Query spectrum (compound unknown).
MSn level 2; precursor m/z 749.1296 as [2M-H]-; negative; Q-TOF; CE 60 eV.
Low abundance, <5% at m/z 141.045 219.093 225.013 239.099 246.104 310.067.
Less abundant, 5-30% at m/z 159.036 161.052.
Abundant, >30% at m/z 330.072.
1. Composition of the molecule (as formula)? C17H14FN3O4S
2. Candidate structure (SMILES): O=C(O)Cc1cccc(NS(=O)(=O)c2cnn(-c3ccccc3F)c2)c1
